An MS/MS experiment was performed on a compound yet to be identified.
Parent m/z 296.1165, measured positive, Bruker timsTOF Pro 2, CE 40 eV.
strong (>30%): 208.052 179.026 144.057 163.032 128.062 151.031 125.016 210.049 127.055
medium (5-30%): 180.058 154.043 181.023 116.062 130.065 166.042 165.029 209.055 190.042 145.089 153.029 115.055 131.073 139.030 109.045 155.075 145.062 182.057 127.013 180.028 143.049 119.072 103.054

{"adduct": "[M+H]+", "precursor_ion": "C14H19ClN3O2+", "fragments": "208.052 C11H11ClNO+, 179.026 C10H8ClO+, 163.032 C10H8Cl+", "formula": "C14H18ClN3O2", "rdbe": "7", "smiles": "CC(NC(=O)C1CNCC1c1ccc(Cl)cc1)C(N)=O"}
